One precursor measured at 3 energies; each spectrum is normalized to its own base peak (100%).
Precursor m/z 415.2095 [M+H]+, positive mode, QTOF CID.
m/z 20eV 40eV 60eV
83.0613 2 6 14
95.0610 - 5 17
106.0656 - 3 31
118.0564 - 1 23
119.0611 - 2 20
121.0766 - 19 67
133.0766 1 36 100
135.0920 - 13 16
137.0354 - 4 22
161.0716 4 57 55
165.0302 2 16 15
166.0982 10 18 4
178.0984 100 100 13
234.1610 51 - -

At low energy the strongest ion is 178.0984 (C9H12N3O+), but at high energy 133.0766 (C8H9N2+) outgrows it.
Question: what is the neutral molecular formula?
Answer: C20H26N6O4
Question: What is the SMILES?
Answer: Cc1ncc([N+](=O)[O-])cc1C(=O)NCC1CC(=O)N(C(C)(C)C)C1c1cnn(C)c1
